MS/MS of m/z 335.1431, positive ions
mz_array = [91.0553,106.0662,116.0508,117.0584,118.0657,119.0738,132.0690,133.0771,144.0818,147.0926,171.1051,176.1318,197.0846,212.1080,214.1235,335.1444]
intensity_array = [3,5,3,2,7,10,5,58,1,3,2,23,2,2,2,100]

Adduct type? [M+H]+
Molecular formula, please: C17H22N2O3S
Assign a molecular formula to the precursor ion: C17H23N2O3S+
Identify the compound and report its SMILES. CCCN1Cc2cccc(NS(=O)(=O)c3cc(C)oc3C)c2C1
Which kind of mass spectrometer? Bruker timsTOF Pro 2
Energy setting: 20/40/60 eV combined
Collision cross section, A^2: 180.4
